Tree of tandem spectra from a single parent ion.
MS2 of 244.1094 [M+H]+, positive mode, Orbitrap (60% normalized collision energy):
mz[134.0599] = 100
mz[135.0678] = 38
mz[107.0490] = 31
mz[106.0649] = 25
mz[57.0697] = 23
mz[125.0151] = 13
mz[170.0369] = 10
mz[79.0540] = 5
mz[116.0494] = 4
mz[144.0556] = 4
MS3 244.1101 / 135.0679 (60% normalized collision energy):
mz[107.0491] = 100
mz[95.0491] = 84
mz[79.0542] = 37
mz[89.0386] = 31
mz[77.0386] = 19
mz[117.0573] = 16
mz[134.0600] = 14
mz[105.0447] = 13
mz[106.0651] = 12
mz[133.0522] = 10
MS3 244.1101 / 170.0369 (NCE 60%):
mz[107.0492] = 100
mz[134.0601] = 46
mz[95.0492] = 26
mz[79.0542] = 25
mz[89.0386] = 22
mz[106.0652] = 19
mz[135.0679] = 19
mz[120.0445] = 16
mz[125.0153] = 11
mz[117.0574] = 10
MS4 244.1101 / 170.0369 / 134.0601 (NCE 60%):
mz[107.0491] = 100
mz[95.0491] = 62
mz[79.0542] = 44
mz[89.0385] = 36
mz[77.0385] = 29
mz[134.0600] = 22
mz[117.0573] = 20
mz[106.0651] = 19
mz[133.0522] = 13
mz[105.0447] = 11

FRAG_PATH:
C12H19ClNO2+, minus C4H10ClO gives C8H9NO+
C12H19ClNO2+, minus C4H10O gives C8H9ClNO+, minus ClH gives C8H8NO+
Assigned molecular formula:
C12H18ClNO2
Assigned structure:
CC(C)(C)NCC(O)c1ccc(O)cc1Cl
Exam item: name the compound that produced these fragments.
Hoku-81
